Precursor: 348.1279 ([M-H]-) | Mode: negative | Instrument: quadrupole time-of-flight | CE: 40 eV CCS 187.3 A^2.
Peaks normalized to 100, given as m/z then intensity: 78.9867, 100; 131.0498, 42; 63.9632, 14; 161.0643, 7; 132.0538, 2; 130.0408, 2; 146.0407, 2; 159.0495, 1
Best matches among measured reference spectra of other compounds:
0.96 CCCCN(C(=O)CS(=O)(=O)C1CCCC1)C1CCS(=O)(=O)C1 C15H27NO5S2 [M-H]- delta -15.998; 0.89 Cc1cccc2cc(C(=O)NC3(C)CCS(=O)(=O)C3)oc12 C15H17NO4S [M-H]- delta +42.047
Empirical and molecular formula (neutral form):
C18H23NO4S
Give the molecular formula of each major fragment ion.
161.0643 C7H13O2S-, 131.0498 C9H7O-, 78.9867 CH3O2S-, 63.9632 O2S-
Which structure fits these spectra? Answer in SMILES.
c1c(C(=O)NCC2(S(C)(=O)=O)CCCCC2)oc2cccc(C)c12
